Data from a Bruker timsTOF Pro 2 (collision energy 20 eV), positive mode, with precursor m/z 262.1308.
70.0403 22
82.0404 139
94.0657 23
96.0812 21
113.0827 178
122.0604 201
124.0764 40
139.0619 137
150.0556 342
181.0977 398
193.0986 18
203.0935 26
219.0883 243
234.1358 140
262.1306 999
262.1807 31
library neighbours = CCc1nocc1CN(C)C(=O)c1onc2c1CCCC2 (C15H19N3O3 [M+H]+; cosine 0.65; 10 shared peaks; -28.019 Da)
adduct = [M+H]+
candidate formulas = C7H18F3N5S (+0.1 ppm), C12H15N5O2 (+3.6 ppm), C12H23NOS2 (+5.4 ppm); 12 CHNOPSFCl formulas within 10 ppm
formula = C12H15N5O2
smiles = CN(Cc1nnc[nH]1)C(=O)c1onc2c1CCCC2
